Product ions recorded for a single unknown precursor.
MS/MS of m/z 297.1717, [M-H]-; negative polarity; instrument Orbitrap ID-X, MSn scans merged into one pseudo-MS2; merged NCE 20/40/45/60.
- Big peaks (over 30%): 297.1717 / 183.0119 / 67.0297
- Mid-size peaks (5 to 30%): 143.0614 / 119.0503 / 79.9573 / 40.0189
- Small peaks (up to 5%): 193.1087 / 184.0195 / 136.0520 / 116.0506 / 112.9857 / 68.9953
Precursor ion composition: C17H21N4O-. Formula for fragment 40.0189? C2H2N-. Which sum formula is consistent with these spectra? C17H22N4O. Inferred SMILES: O=C(NC1CCN(CCc2ccccc2)CC1)c1ccn[nH]1.
